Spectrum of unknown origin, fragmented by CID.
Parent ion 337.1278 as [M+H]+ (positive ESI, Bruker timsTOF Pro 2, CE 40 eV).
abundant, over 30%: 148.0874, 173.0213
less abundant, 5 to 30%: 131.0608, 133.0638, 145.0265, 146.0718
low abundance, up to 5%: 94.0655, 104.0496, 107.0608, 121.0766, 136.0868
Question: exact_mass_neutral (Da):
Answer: 336.1198
Question: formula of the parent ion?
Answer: C16H16F3N4O+
Question: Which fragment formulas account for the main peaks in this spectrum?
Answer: 173.0213 C8H4F3O+; 148.0874 C8H10N3+; 146.0718 C8H8N3+; 145.0265 C7H4F3+; 131.0608 C8H7N2+; 121.0766 C7H9N2+
Question: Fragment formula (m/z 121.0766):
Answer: C7H9N2+
Question: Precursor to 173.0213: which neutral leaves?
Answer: C8H12N4
Question: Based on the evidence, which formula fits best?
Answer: C16H15F3N4O
Question: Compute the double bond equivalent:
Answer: 10
Question: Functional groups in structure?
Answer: amide; aniline nitrogen; benzene ring; pyrrolidine; trifluoromethyl
Question: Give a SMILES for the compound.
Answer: Nc1ccc(C2CCCN2C(=O)c2ccccc2C(F)(F)F)nn1
